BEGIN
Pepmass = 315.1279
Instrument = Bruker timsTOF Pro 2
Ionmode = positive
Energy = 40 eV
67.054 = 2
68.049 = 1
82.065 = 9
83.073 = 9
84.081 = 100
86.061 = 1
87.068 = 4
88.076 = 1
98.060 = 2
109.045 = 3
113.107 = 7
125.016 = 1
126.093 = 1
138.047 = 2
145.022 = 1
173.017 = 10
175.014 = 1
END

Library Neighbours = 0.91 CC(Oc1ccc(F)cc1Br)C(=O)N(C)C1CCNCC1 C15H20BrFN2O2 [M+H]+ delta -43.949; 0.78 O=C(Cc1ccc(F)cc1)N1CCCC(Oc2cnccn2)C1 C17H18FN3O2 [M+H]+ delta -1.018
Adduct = [M+H]+
Formula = C15H20ClFN2O2
Groups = amide, secondary amine, benzene ring, piperidine, aryl fluoride, aryl chloride
Name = 2-(2-chloro-4-fluorophenoxy)-N-methyl-N-(piperidin-4-yl)propanamide
Smiles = CC(Oc1ccc(F)cc1Cl)C(=O)N(C)C1CCNCC1
